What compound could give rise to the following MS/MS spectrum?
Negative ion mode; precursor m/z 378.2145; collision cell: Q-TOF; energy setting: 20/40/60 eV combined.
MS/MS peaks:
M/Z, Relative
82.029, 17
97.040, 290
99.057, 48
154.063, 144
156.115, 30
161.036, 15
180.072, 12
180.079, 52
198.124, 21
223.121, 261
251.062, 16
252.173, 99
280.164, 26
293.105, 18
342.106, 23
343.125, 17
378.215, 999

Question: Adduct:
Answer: [M-H]-
Question: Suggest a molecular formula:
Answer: C18H29N5O4
Question: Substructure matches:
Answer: amide; tertiary amine; piperazine
Question: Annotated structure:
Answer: Cc1cc(NC(=O)CN2CCN(C(=O)CNC(=O)CCC(C)C)CC2)no1
